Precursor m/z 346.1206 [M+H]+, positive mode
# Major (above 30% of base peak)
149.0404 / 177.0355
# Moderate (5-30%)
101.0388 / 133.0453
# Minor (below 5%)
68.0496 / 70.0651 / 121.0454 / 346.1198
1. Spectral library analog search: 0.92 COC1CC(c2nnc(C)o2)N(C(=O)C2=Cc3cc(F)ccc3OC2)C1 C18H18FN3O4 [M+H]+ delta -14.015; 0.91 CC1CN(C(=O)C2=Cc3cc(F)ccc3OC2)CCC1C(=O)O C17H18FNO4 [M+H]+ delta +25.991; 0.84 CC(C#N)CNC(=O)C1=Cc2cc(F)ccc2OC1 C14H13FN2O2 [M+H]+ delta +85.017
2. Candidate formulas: C17H16FN3O4 (+2.4 ppm), C10H24N3O6PS (+2.8 ppm), C13H21ClN5O2P (+3.4 ppm), C9H21ClFN7O2S (-4.9 ppm), C14H17F6NO2 (-8.8 ppm); 75 CHNOPSFCl formulas within 10 ppm
3. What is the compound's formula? C17H16FN3O4
4. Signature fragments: 70.0651 = pyrrolinium (proline/pyrrolidine immonium)
5. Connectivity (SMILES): Cc1noc(C2CC(O)CN2C(=O)C2=Cc3cc(F)ccc3OC2)n1
6. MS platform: Bruker timsTOF Pro 2
7. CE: 20/40/60 eV combined
8. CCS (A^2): 180.0
